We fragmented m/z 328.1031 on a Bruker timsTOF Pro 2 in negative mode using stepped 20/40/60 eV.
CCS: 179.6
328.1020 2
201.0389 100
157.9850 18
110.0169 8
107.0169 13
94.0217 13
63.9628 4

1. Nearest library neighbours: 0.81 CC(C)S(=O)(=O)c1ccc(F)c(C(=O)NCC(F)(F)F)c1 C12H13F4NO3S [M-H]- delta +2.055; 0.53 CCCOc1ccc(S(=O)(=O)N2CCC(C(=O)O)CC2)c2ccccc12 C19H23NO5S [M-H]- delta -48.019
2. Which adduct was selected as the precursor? [M-H]-
3. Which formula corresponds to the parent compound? C15H20FNO4S
4. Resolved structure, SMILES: CC(C)S(=O)(=O)c1ccc(F)c(C(=O)NC2CCCOC2)c1
